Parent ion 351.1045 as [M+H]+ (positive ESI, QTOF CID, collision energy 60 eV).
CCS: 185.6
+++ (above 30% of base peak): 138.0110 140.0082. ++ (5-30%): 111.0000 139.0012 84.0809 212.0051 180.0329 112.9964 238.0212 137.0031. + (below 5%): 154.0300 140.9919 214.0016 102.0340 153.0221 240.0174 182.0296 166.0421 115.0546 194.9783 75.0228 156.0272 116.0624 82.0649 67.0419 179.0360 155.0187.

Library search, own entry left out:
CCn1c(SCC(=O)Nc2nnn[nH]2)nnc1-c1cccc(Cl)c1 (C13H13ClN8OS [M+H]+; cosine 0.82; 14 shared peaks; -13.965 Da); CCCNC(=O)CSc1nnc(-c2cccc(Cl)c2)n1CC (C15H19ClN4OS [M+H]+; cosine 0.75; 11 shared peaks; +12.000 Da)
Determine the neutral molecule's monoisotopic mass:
350.0968
Determine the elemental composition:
C16H19ClN4OS
Write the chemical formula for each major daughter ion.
238.0212 C10H9ClN3S+, 212.0051 C8H7ClN3S+, 180.0329 C8H7ClN3+, 111.0000 C6H4Cl+, 84.0809 C5H10N+
Elucidated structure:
Clc1cccc(-c2nnc(SC(C)C(=O)NC3CC3)n2CC)c1
